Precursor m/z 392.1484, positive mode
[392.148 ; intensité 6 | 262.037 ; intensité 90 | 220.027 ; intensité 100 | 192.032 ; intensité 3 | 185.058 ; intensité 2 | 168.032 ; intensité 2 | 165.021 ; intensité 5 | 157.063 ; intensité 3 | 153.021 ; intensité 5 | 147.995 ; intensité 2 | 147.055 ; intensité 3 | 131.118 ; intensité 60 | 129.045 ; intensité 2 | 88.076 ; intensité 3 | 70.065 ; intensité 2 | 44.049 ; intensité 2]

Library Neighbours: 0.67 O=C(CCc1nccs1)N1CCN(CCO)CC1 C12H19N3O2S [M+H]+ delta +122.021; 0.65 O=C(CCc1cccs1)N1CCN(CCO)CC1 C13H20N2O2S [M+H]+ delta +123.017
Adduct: [M+H]+
Formula: C18H22ClN5O3
Fragments: 262.037 C12H9ClN3O2+, 220.027 C10H7ClN3O+, 131.118 C6H15N2O+
Smiles: CC(=O)Nc1c(C(=O)N2CCN(CCO)CC2)cnn1-c1ccccc1Cl
Instrument: Orbitrap ID-X, MSn scans merged into one pseudo-MS2
Collision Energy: merged NCE 20/30/40/60
